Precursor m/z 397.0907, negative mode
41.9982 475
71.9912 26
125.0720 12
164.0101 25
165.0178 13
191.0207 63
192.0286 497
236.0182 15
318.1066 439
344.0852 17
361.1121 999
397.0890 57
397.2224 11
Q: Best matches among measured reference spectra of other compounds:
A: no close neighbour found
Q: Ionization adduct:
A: [M+Cl]-
Q: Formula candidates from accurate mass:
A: C17H19FN4O2S (+0.1 ppm), C15H13F3N8 (-0.6 ppm), C18H23N2O2PS (-1.3 ppm), C11H25Cl2FN6S (-2.6 ppm), C12H19F5N4OS (+3.7 ppm); 52 CHNOPSFCl formulas within 5 ppm
Q: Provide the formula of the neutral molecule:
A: C17H19FN4O2S
Q: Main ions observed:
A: 318.1066 C16H17FN3OS-; 192.0286 C10H7FNS-; 191.0207 C10H6FNS-; 41.9982 CNO-
Q: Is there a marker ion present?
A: 41.9982 = cyanate
Q: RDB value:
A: 10
Q: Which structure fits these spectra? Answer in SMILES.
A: NC(=O)Nc1cc(-c2cccc(F)c2)sc1C(=O)NC1CCCNC1
Q: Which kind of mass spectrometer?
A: Orbitrap ID-X, MSn scans merged into one pseudo-MS2
Q: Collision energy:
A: merged NCE 15/20/40/60
